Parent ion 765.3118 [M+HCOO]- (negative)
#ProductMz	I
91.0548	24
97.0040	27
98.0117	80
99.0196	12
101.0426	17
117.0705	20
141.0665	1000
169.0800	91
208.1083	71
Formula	C37H48N6O5S2
Precursor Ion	C38H49N6O7S2-
Class	Organic acids and derivatives > Carboxylic acids and derivatives > Amino acids, peptides, and analogues
Smiles	CC(C)c1nc(CN(C)C(=O)NC(C(=O)NC(Cc2ccccc2)CC(O)C(Cc2ccccc2)NC(=O)OCc2cncs2)C(C)C)cs1
Name	ritonavir
Instrument	Orbitrap ID-X
Collision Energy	60% (normalized)
